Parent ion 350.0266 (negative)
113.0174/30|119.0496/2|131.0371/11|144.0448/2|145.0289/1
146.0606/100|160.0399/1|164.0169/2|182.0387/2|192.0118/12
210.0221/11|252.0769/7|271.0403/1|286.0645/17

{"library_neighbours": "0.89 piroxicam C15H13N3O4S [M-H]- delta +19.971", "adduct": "[M-H]-", "neutral_mass": "351.0347", "formula": "C14H13N3O4S2", "class": "Organoheterocyclic compounds / Benzothiazines", "smiles": "Cc1cnc(NC(=O)C2=C(O)c3ccccc3S(=O)(=O)N2C)s1", "name": "meloxicam", "instrument": "Orbitrap ID-X", "collision_energy": "NCE 30%"}
